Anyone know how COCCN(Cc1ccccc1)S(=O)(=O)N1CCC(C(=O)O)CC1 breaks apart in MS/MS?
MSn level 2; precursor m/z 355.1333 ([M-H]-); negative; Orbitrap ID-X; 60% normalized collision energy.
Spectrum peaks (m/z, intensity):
41.9983:5 63.9623:95[O2S-] 64.9701:100[HO2S-] 79.9572:8[O3S-] 79.9813:5[H2NO2S-] 110.0614:8[C6H8NO-] 128.0718:11[C6H10NO2-] 148.0439:5[C5H10NO2S-]
